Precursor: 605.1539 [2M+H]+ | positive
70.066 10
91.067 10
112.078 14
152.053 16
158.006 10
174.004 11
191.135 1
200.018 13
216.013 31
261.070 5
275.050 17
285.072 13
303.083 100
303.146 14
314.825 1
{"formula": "C12H15FN2O4S", "fragments": "275.050 C10H12FN2O4S+, 261.070 C10H14FN2O3S+, 216.013 C8H7FNO3S+, 70.066 C4H8N+", "smiles": "CC(=O)Nc1cc(S(=O)(=O)NC2CCOC2)ccc1F", "instrument": "Bruker timsTOF Pro 2", "collision_energy": "stepped 20/40/60 eV", "ccs": "220.9"}
